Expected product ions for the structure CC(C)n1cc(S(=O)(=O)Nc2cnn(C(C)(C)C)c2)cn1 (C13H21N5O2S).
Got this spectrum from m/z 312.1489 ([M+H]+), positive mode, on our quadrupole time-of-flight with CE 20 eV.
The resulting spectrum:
'256.0867': 100, '175.0539': 10, '173.0382': 6
'157.0433': 5, '214.0396': 4
